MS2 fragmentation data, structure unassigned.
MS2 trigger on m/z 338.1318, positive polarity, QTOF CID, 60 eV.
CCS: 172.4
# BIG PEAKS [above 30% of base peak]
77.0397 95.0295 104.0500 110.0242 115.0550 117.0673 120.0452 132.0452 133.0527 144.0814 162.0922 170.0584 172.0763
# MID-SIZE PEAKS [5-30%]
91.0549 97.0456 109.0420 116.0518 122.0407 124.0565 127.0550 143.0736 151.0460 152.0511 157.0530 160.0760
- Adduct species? [M+H]+
- Which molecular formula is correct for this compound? C16H17F2N3O3
- Translate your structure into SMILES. Cc1cc(C(=O)NC2CCN(c3ccccc3OC(F)F)C2)no1
